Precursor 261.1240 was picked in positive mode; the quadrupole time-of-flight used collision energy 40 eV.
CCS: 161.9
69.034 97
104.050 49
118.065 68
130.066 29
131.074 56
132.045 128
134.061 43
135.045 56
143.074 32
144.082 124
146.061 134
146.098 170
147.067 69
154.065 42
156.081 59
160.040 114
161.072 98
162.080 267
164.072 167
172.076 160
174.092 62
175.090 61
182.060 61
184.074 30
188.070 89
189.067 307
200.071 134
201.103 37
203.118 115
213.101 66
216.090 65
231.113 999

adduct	[M+H]+
neutral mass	260.1161
formula	C14H16N2O3
smiles	CN1Cc2c(NC(=O)C3(C)COC3)cccc2C1=O
